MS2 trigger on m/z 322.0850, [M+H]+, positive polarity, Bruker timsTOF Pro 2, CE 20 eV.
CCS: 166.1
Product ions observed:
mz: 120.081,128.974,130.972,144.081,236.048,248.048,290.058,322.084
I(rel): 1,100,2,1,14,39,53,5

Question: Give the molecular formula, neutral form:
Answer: C16H16ClNO4
Question: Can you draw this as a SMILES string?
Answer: COC(=O)CCN(C(=O)c1ccoc1Cl)c1ccccc1C
Question: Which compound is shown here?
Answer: methyl 3-[1-(2-chlorofuran-3-yl)-N-(2-methylphenyl)formamido]propanoate
